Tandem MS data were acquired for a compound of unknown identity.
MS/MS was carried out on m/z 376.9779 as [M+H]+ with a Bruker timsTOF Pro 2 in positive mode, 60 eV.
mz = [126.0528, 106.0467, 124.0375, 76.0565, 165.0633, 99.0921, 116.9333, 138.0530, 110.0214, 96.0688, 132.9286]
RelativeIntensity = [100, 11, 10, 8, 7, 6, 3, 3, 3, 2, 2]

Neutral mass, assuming [M+H]+: 376.9779 - 1.0073 = 375.9706 Da.
The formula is C10H12BrF3N2O3S (+0.6 ppm, RDBE 4).
Assign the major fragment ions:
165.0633 C6H8F3N2+, loss of C4H5BrO3S
126.0528 C4H7F3N+, loss of C6H6BrNO3S
124.0375 C4H5F3N+, loss of C6H8BrNO3S
106.0467 C4H6F2N+, loss of C6H7BrFNO3S
99.0921 C5H11N2+, loss of C5H2BrF3O3S
Portions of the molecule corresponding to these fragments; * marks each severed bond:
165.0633 *N1CCN(CC(F)(F)F)CC1
99.0921 *CN1CCN(*)CC1
Which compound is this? 1-[(5-bromofuran-2-yl)sulfonyl]-4-(2,2,2-trifluoroethyl)piperazine, C10H12BrF3N2O3S, SMILES FC(F)(F)CN1CCN(S(=O)(=O)c2ccc(Br)o2)CC1.
